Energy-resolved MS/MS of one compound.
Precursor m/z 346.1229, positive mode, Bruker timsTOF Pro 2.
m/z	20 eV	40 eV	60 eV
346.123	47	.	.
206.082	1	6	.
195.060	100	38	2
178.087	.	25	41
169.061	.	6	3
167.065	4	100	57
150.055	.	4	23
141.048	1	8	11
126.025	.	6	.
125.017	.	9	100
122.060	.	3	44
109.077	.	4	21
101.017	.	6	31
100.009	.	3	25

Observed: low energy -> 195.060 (C9H11N2OS+) base peak; high energy -> 125.017 (C5H5N2S+) base peak.
Question: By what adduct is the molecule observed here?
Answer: [M+H]+
Question: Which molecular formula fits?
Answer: C17H19N3O3S
Question: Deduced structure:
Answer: CC(Sc1nccn1C1CC1)C(=O)Nc1ccc2c(c1)OCCO2
